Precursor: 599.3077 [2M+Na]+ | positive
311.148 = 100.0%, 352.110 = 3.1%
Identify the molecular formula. C15H20N4O2
What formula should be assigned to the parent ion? C30H40N8NaO4+
Instrument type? Bruker timsTOF Pro 2
CE: stepped 20/40/60 eV
Collision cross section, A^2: 243.5
